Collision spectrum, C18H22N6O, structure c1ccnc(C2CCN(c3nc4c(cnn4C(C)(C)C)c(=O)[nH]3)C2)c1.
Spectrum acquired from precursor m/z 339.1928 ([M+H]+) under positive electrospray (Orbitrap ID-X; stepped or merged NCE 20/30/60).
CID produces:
```
* 339.1929[306] (C18H23N6O+)
* 283.1305[1000] (C14H15N6O+)
* 253.1199[56] (C13H13N6+)
* 164.0565[111] (C6H6N5O+)
* 135.0299[134] (C5H3N4O+)
* 132.0805[995] (C9H10N+)
* 120.0805[256] (C8H10N+)
* 117.0570[297] (C8H7N+)
```
